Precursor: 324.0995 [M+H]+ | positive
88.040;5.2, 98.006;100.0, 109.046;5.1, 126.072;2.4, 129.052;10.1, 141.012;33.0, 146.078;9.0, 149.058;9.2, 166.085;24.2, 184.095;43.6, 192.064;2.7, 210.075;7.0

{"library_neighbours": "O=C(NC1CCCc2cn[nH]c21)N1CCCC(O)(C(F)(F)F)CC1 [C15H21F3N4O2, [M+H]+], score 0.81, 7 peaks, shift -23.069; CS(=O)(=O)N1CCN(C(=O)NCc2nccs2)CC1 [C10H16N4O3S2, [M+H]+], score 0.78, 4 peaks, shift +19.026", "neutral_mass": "323.0915", "formula": "C12H16F3N3O2S", "groups": "alcohol; urea; thiazole; trifluoromethyl", "smiles": "C1CC(O)(C(F)(F)F)CCCN1C(=O)NCc1nccs1", "instrument": "Bruker timsTOF Pro 2", "collision_energy": "40 eV", "ccs": "167.0"}
